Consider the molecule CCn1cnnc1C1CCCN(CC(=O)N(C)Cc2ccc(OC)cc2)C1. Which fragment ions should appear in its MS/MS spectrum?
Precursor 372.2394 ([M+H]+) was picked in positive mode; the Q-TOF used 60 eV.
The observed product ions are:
#m/z	rel. int.	assignment
77.039	9	C6H5+
78.047	6	C6H6+
91.055	9	C7H7+
96.056	9	C4H6N3+
96.081	7	C6H10N+
121.065	100	C8H9O+
124.087	32	C6H10N3+
150.104	20	C8H12N3+
CCS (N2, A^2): 196.5
